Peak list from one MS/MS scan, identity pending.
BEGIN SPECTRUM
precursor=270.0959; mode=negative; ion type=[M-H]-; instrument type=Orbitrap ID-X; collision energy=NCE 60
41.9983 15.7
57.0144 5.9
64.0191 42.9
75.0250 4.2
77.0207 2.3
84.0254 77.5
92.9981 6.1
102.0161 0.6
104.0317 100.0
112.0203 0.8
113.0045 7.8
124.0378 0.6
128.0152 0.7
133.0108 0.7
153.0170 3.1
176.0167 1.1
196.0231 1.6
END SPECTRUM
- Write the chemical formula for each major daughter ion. 113.0045 C5H2FO2-, 104.0317 C4H4F2N-, 64.0191 C4H2N-, 57.0144 C3H2F-, 41.9983 CNO-
- Which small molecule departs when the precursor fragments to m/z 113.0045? C5H13F2NO2
- Any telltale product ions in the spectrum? 41.9983 = cyanate
- What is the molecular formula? C10H16F3NO4
- Give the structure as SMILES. CC(C)(C)OC(=O)NC(CCC(F)(F)F)C(=O)O
